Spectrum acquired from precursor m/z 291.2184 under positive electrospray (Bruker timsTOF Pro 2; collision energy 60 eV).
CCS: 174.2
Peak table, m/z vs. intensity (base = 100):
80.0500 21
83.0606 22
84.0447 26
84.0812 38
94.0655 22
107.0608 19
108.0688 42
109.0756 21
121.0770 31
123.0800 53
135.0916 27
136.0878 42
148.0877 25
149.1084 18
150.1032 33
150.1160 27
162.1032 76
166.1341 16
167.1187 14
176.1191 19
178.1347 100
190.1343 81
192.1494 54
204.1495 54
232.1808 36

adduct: [M+H]+
formula: C16H26N4O
smiles: CCCCc1nc(C)cc(N2CCCC(C(=O)NC)C2)n1
